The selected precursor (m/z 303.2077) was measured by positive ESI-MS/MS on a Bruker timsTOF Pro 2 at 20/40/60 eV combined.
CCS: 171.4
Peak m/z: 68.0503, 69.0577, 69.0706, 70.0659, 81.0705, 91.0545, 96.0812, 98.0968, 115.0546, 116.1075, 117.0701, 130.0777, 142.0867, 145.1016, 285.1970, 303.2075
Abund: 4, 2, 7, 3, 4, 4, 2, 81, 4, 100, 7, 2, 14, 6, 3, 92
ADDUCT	[M+H]+
DIAGNOSTIC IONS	91.0545 = benzyl/tropylium; 70.0659 = pyrrolinium (proline/pyrrolidine immonium)
FORMULA	C18H26N2O2
SMILES	CC(O)C1CCN(C(=O)NCCC2Cc3ccccc3C2)C1
